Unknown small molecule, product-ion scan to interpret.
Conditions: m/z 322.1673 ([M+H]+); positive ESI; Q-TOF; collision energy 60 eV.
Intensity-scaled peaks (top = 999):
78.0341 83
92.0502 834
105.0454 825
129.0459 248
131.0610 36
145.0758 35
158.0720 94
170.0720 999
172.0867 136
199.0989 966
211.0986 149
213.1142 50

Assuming [M+H]+, subtracting the adduct gives 322.1673 - 1.0073 = 321.1600 Da for the neutral.
Within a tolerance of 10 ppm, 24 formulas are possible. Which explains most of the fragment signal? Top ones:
C15H20FN5O2 -0.2 ppm, 97%
C16H24N3O2P -1.8 ppm, 100%
C18H19N5O +3.3 ppm, 100%
C15H23N5OS -7.2 ppm, 97%
Tied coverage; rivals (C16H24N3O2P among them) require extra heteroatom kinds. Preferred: C18H19N5O, +3.3 ppm, RDBE 12.
Formulas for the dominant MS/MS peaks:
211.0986 C12H11N4+, loss of C6H9NO
199.0989 C11H11N4+, loss of C7H9NO
170.0720 C10H8N3+, loss of C8H12N2O
105.0454 C6H5N2+, loss of C12H15N3O
92.0502 C6H6N+, loss of C12H14N4O
Which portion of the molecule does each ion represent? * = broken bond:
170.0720 *c1cc(C)nc(-c2ccccn2)n1
105.0454 *N(*)Cc1cccnc1
92.0502 *Cc1cccnc1
Which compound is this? 2-{[6-methyl-2-(pyridin-2-yl)pyrimidin-4-yl][(pyridin-3-yl)methyl]amino}ethan-1-ol, C18H19N5O, SMILES Cc1cc(N(CCO)Cc2cccnc2)nc(-c2ccccn2)n1.
